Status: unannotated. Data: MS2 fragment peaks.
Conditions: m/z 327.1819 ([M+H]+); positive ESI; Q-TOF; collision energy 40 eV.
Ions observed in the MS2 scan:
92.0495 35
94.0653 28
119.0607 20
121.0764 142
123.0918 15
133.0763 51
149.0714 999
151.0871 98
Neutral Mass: 326.1743
Formula: C18H22N4O2
Rdbe: 10
Groups: amide, pyridine, pyrrolidine
Smiles: CN(C)c1ccncc1C(=O)N1CCC(OCc2ccncc2)C1
